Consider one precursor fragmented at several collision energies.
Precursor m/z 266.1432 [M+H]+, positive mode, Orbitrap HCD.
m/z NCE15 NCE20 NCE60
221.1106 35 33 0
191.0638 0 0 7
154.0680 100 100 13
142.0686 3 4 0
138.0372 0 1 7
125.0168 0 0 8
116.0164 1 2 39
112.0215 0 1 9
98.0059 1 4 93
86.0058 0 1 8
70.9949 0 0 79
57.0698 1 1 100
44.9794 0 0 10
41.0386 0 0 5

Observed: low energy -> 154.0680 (C8H12NS+) base peak; high energy -> 57.0698 (C4H9+) base peak.
Question: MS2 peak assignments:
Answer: 154.0680 C8H12NS+; 98.0059 C4H4NS+; 57.0698 C4H9+
Question: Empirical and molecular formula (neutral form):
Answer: C12H19N5S
Question: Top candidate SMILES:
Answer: n1nc(C(C)N)cn1Cc1csc(C(C)(C)C)n1
